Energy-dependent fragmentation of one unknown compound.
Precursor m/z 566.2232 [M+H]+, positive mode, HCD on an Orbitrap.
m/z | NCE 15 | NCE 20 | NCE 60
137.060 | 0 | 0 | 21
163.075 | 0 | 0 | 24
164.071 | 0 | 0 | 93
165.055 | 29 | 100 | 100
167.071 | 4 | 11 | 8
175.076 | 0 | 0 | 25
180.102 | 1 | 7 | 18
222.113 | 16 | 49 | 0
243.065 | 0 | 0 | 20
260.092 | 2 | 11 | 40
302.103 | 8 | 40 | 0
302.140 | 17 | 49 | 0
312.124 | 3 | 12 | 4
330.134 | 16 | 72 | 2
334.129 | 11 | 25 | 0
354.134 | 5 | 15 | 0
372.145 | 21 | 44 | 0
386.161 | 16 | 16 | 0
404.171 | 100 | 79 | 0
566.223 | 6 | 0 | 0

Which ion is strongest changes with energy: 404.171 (C21H26NO7+) at the low end, 165.055 (C9H9O3+) at the high end.
Fragments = 404.171 C21H26NO7+, 386.161 C21H24NO6+, 372.145 C20H22NO6+, 354.134 C20H20NO5+, 334.129 C17H20NO6+, 330.134 C18H20NO5+, 312.124 C18H18NO4+, 302.140 C17H20NO4+
Formula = C27H35NO12
Class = Terpene glycosides
Np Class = Alkaloids > Tyrosine alkaloids
Smiles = C=CC1C(OC2OC(CO)C(O)C(O)C2O)OC=C(C(=O)OC)C1CC1c2cc(O)c(O)cc2CCN1C(C)=O
Name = Ipecoside
